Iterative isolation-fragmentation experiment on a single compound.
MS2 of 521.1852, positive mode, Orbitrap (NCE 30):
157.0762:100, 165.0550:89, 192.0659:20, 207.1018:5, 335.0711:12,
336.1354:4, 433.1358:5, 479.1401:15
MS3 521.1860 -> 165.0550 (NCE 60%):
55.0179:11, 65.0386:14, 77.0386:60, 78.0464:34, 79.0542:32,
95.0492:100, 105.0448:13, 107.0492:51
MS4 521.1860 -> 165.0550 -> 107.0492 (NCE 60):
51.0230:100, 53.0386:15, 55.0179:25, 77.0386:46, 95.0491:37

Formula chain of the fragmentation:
C27H29N4O5S+ -(C18H20N4O2S)-> C9H9O3+ -(C2H2O2)-> C7H7O+
What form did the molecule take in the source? [M+H]+
Formula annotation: C27H28N4O5S
Class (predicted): Azoles / Pyrazoles
Best-matching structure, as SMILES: CC(C)OC(=O)COc1cccc(CN(Cc2ccc(-n3cccn3)cc2)S(=O)(=O)c2cccnc2)c1
Any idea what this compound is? Taprenepag isopropyl
